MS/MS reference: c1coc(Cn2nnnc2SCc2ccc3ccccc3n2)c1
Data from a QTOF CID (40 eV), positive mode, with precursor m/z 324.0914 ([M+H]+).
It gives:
81.034; 100% "C5H5O+" / 115.055; 2% / 116.062; 7% / 128.050; 73% "C9H6N+" / 130.065; 9% "C9H8N+" /
142.065; 3% "C10H8N+" / 143.073; 44% "C10H9N+" / 172.022; 2% "C10H6NS+" / 174.038; 95% "C10H8NS+" / 176.036; 6% /
186.037; 9% / 187.045; 4%
